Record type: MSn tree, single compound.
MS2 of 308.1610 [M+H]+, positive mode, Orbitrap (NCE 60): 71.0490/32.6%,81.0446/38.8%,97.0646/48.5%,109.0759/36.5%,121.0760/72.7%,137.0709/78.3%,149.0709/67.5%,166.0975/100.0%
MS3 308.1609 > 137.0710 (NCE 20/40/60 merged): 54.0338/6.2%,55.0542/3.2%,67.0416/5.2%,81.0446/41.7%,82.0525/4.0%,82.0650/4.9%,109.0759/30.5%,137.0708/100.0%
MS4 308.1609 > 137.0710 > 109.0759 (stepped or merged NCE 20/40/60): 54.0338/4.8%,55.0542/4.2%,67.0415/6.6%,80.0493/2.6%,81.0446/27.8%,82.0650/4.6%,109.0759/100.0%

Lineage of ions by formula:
C15H22N3O4+ -(C8H13NO3)-> C7H9N2O+ -(CO)-> C6H9N2+
Question: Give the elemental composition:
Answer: C15H21N3O4
Question: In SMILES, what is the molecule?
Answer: O=C(O)CC1(NC(=O)C2CCc3cncn3C2)CCCOC1
